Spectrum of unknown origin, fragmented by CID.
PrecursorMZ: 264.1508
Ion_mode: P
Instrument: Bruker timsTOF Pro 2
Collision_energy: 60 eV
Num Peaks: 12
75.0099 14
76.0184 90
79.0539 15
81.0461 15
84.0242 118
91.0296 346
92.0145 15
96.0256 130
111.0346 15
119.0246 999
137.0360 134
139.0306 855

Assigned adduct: [M+H]+. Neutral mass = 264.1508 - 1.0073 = 263.1435 Da.
Of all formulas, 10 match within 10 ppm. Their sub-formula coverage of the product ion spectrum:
C14H18FN3O +0.5 ppm, 95%
C17H17N3 +4.8 ppm, 49%
C12H23FNO2P -5.8 ppm, 55%
C13H23ClFNO -6.4 ppm, 49%
The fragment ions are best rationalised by C14H18FN3O (delta +0.5 ppm, RDBE 7).
Identify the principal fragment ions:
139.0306 C6H4FN2O+, loss of C8H15N
119.0246 C6H3N2O+, loss of C8H16FN
96.0256 C5H3FN+, loss of C9H16N2O
91.0296 C5H3N2+, loss of C9H16FNO
76.0184 C5H2N+, loss of C9H17FN2O
Likely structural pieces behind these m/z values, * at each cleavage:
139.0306 *C(=O)Nc1ccc(F)nc1
119.0246 *C(=O)Nc1ccc(*)nc1
96.0256 *c1ccc(F)nc1
91.0296 *Nc1ccc(*)nc1
This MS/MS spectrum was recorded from O=C(Nc1ccc(F)nc1)N1CC2(CCCCC2)C1, which has the formula C14H18FN3O.
